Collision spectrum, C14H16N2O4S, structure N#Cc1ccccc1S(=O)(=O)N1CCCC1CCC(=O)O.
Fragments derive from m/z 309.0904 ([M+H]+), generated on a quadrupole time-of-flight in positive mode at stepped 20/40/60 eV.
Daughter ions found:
85.029=25 C4H5O2+ / 122.042=24 /
127.078=100 C7H11O2+ / 133.044=18 /
183.024=25 C7H7N2O2S+ / 225.013=27 /
225.017=27 / 309.091=100 C14H17N2O4S+
Collision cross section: 163.2
